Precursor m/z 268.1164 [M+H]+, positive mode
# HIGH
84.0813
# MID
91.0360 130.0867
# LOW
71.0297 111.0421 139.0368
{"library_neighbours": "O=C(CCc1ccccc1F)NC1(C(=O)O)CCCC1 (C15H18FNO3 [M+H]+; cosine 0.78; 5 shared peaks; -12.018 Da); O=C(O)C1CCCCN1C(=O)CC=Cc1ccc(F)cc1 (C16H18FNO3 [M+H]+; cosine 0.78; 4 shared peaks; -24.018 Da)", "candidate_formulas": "C11H16F3NO3 (+3.4 ppm), C11H19F2NO2S (-5.0 ppm), C7H15F2N7S (+5.1 ppm); 14 CHNOPSFCl formulas within 10 ppm", "formula": "C11H16F3NO3", "fragments": "139.0368 C5H6F3O+, 130.0867 C6H12NO2+, 91.0360 C4H5F2+, 84.0813 C5H10N+, 71.0297 C4H4F+", "smiles": "CC(CC(=O)N1CCCCC1C(=O)O)C(F)(F)F", "instrument": "Bruker timsTOF Pro 2", "collision_energy": "40 eV"}
